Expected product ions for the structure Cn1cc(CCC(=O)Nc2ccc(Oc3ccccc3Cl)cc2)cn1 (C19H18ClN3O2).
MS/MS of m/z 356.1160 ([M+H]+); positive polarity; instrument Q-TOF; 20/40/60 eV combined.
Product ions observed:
m/z 93.058 (8) C6H7N+; 95.061 (100) C5H7N2+; 109.077 (2) C6H9N2+; 137.072 (15) C7H9N2O+; 220.053 (4) C12H11ClNO+; 356.117 (38) C19H19ClN3O2+.
Ion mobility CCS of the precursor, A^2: 197.3
